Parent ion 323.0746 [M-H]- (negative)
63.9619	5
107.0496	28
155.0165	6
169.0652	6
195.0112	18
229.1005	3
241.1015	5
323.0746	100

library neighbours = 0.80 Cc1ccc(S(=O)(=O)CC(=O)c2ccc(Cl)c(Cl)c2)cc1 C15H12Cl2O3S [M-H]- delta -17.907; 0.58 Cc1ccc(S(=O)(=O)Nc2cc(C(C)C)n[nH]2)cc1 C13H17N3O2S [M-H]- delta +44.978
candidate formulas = C11H12N6O6 (+0.1 ppm), C19H16O3S (-0.4 ppm), C10H18FN4O3PS (-0.8 ppm), C11H20N2O5S2 (+1.6 ppm), C13H19Cl2FN2O2 (+3.4 ppm); 43 CHNOPSFCl formulas within 5 ppm
formula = C19H16O3S
fragments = 195.0112 C9H7O3S-; 169.0652 C12H9O-; 155.0165 C7H7O2S-
smiles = Cc1ccc(S(=O)(=O)CC(=O)c2ccc3ccccc3c2)cc1
name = 1-(2-Naphthyl)-2-tosylethanone
instrument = Orbitrap ID-X
collision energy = NCE 20/45/60 merged
